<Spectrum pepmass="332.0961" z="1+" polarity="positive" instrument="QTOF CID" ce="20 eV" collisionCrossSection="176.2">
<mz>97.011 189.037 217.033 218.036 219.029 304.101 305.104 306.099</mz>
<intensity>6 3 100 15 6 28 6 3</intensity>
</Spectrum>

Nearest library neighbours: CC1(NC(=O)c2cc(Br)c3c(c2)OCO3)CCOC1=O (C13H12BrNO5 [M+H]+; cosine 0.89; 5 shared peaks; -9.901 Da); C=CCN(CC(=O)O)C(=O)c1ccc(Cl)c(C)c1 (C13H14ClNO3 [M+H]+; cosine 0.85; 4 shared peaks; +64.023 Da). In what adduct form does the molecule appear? [M+H-NH3]+. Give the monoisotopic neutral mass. 348.1144. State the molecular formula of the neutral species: C17H20N2O4S. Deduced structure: COCC(C)(NC(=O)c1cccc(OCc2cccs2)c1)C(N)=O.
